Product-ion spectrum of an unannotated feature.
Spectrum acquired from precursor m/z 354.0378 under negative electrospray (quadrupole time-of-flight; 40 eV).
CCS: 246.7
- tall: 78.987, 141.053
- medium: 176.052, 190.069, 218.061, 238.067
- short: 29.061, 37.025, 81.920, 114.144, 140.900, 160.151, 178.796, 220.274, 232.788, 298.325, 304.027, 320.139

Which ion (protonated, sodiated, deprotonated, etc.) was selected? [M+Cl]-
Molecular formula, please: C13H15F2NO4S
Can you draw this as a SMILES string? Cc1cc(F)c(CC(=O)NC2CS(=O)(=O)CC2O)cc1F
What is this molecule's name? 2-(2,5-difluoro-4-methylphenyl)-N-[(3S,4S)-4-hydroxy-1,1-dioxo-1lambda6-thiolan-3-yl]acetamide
